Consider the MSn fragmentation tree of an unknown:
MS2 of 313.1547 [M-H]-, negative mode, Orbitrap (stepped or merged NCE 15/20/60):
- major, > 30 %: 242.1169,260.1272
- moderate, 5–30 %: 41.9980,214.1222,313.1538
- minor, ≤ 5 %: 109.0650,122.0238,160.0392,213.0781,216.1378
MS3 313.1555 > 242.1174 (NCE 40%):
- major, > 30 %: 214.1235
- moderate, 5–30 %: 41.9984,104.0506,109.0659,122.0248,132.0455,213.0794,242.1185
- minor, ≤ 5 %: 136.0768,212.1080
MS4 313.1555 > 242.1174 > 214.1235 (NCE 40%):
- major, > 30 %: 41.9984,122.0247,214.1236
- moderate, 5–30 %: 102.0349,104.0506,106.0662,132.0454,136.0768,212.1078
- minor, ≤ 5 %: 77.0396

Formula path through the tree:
C18H21N2O3- -(C3H5NO)-> C15H16NO2- -(CO)-> C14H16NO-
formula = C18H22N2O3
smiles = C(#N)CCN(Cc1ccccc1)C(=O)C1CCCCC1C(=O)O
name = 2-{[benzyl(2-cyanoethyl)amino]carbonyl}cyclohexanecarboxylic acid
